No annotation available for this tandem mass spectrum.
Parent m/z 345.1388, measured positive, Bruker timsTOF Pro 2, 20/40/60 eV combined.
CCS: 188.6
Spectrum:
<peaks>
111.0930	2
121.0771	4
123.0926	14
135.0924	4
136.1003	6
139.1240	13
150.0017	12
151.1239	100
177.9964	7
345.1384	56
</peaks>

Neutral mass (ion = [M+H]+): 345.1388 - 1.0073 = 344.1315 Da.
Accurate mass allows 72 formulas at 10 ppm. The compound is C17H20N4O2S (+2.4 ppm, 10 rings plus double bonds).
Candidate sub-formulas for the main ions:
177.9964 C8H4NO2S+, loss of C9H17N3
151.1239 C9H15N2+, loss of C8H6N2O2S
150.0017 C7H4NOS+, loss of C10H17N3O
139.1240 C8H15N2+, loss of C9H6N2O2S
136.1003 C8H12N2+, loss of C9H9N2O2S
135.0924 C8H11N2+, loss of C9H10N2O2S
123.0926 C7H11N2+, loss of C10H10N2O2S
These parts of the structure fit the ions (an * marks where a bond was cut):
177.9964 *C(=O)c1cnc(-c2ccco2)s1
151.1239 *Cc1c(CC)nn(C)c1CC
150.0017 *c1cnc(-c2ccco2)s1
139.1240 *c1c(CC)nn(C)c1CC
Here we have N-[(3,5-diethyl-1-methyl-1H-pyrazol-4-yl)methyl]-2-(furan-2-yl)-1,3-thiazole-5-carboxamide, C17H20N4O2S, whose SMILES is n1c(CC)c(CNC(=O)c2cnc(-c3ccco3)s2)c(CC)n1C.
